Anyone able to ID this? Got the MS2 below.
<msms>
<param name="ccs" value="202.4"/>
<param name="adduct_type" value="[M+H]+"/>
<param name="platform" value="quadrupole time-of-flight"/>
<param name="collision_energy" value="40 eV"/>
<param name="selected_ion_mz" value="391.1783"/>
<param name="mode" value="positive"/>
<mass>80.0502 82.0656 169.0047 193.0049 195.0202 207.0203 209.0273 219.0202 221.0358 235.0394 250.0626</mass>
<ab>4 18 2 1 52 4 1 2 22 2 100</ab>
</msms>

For [M+H]+ the neutral molecule weighs 391.1783 - 1.0073 = 390.1710.
Note: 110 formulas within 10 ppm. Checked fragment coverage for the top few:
C21H27ClN2O3 0.0 ppm, 99%
C20H27N2O4P +0.5 ppm, 99%
C17H25F3N4OS +2.3 ppm, 99%
C15H22N10OS +2.9 ppm, 100%
Spectrum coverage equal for C17H25F3N4OS and C15H22N10OS. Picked C17H25F3N4OS, +2.3 ppm, RDBE 6.
Subformula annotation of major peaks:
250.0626 C9H11F3N3S+, loss of C8H15NO
221.0358 C8H8F3N2S+, loss of C9H18N2O
207.0203 C7H6F3N2S+, loss of C10H20N2O
195.0202 C6H6F3N2S+, loss of C11H20N2O
82.0656 C5H8N+, loss of C12H18F3N3OS
So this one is N-(4-methylcyclohexyl)-2-{4-[5-(trifluoromethyl)-1,3-thiazol-2-yl]piperazin-1-yl}acetamide, C17H25F3N4OS, with SMILES CC1CCC(NC(=O)CN2CCN(c3ncc(C(F)(F)F)s3)CC2)CC1.
